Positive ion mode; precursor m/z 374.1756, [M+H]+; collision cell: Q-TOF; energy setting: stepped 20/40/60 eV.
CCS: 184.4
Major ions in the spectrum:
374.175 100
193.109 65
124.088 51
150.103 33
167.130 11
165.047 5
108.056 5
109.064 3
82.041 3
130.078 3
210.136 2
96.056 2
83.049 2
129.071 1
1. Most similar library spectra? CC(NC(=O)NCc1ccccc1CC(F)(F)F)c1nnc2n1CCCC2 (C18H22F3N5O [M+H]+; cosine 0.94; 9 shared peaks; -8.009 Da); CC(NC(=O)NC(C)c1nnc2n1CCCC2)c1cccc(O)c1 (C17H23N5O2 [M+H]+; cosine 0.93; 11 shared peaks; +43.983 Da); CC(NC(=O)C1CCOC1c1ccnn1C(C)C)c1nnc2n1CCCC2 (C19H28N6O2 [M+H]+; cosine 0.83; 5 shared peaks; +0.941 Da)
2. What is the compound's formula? C19H24ClN5O
3. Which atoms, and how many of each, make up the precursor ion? C19H25ClN5O+
4. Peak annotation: 193.109 C9H13N4O+, 167.130 C8H15N4+, 165.047 C10H10Cl+, 150.103 C8H12N3+, 124.088 C6H10N3+, 108.056 C5H6N3+, 82.041 C3H4N3+
5. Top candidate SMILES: CC(NC(=O)NC1CCCc2ccc(Cl)cc21)c1nnc2n1CCCC2
